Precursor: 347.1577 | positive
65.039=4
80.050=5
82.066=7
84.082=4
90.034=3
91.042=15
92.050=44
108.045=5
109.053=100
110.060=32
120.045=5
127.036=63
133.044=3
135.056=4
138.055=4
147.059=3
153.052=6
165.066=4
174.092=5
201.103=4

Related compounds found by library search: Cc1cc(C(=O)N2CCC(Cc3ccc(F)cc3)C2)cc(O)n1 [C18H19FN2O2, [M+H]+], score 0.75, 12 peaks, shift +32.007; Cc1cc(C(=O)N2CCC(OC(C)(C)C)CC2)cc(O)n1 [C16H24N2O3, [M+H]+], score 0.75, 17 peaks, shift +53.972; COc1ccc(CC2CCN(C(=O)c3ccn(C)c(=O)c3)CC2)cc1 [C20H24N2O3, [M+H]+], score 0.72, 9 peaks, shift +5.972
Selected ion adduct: [M+H]+
Formula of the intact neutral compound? C19H20F2N2O2
PRECURSOR_FORMULA: C19H21F2N2O2+
Identify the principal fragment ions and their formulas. 127.036 C7H5F2+; 109.053 C6H7NO+; 92.050 C6H6N+
Canonical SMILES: Cc1cc(C(=O)N2CCC(Cc3ccc(F)c(F)c3)CC2)cc(O)n1
Instrument: Bruker timsTOF Pro 2
Which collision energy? 60 eV
Collision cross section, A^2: 186.0
